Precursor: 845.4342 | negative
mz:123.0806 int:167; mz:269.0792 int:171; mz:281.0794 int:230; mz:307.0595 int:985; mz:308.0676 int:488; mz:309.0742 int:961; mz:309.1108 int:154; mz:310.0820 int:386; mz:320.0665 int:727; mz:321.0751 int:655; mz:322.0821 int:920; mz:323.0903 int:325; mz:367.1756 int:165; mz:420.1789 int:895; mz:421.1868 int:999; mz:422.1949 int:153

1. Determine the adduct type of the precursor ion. [M-H]-
2. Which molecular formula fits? C46H62N4O11
3. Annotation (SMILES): C1CC2(CCN1CC(C)C)N=C1C(=C3NC(=O)C(C)=CC=CC(C)C(O)C(C)C(O)C(C)C(OC(C)=O)C(C)C(OC)C=COC4(C)Oc5c(C)c(O)c(c1c5C4=O)C3=O)N2
4. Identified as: Rifabutin
5. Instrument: Orbitrap ID-X
6. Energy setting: NCE 60
